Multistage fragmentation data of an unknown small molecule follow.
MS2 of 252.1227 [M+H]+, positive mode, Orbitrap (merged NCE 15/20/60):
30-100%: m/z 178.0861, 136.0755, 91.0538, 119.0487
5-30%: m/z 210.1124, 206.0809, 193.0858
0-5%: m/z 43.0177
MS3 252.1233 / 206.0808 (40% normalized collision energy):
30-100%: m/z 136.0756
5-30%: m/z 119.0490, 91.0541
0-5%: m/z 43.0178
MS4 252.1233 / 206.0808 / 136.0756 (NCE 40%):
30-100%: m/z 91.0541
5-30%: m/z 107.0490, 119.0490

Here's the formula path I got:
C13H18NO4+, minus C2H6O gives C11H12NO3+, minus C3H2O2 gives C8H10NO+
formula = C13H17NO4
smiles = CCOC(=O)C(Cc1ccc(O)cc1)NC(C)=O
